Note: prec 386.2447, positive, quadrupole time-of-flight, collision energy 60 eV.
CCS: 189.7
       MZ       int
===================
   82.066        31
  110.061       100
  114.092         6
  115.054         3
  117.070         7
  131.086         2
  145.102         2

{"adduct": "[M+H]+", "neutral_mass": "385.2365", "precursor_ion": "C22H32N3O3+", "fragments": "117.070 C9H9+, 110.061 C6H8NO+, 82.066 C5H8N+", "formula": "C22H31N3O3", "rdbe": "9", "groups": "amide, lactam, tertiary amine, benzene ring, morpholine", "smiles": "Cc1ccccc1C1(C(=O)NC2CC(=O)N(CCN3CCOCC3)C2)CCC1"}
